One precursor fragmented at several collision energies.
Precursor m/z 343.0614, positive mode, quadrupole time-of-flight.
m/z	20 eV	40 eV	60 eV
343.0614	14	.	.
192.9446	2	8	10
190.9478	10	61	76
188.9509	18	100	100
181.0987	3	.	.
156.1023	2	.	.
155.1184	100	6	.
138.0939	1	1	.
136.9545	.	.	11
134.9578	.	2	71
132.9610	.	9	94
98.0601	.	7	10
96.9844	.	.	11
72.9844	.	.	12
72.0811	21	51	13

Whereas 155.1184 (C8H15N2O+) is the most intense fragment under gentle conditions, 188.9509 (C7H3Cl2O2+) prevails under harsh ones.
adduct	[M+H]+
fragments	188.9509 C7H3Cl2O2+; 155.1184 C8H15N2O+; 132.9610 C5H3Cl2+; 98.0601 C5H8NO+; 96.9844 C5H2Cl+; 72.0811 C4H10N+
formula	C15H16Cl2N2O3
smiles	O=C(NCC1CC(=O)N(C2CC2)C1)c1c(O)cc(Cl)cc1Cl
